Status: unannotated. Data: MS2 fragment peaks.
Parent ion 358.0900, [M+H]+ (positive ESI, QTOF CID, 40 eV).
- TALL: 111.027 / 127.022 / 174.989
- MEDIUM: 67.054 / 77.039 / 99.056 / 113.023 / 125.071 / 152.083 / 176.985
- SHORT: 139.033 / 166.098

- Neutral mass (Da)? 357.0817
- Identify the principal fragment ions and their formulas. 174.989 C6H7O2S2+, 152.083 C7H10N3O+, 125.071 C6H9N2O+, 111.027 C6H7S+, 99.056 C4H7N2O+
- Formula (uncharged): C14H19N3O4S2
- Write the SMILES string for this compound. CCc1nnc(C2CN(S(=O)(=O)c3cc(C)sc3C)CCO2)o1
- So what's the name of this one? 4-[(2,5-dimethylthiophen-3-yl)sulfonyl]-2-(5-ethyl-1,3,4-oxadiazol-2-yl)morpholine
